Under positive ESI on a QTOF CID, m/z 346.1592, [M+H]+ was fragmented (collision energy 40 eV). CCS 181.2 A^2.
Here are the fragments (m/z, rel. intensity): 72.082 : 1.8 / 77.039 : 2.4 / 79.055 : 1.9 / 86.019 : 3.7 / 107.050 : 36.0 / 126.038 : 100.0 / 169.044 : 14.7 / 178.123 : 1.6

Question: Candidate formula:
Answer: C18H23N3O2S
Question: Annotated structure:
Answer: Cc1nc(CNC(=O)N2Cc3ccccc3OC(C)(C)C2)sc1C
Question: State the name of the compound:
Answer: N-[(4,5-dimethyl-1,3-thiazol-2-yl)methyl]-2,2-dimethyl-2,3,4,5-tetrahydro-1,4-benzoxazepine-4-carboxamide
